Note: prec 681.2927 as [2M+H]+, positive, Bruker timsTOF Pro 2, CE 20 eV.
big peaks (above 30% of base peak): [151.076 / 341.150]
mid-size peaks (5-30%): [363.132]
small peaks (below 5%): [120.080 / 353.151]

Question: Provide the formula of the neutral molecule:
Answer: C19H20N2O4
Question: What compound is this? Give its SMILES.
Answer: COc1ccc(CNC(=O)C2CC(=O)Nc3ccccc32)c(OC)c1
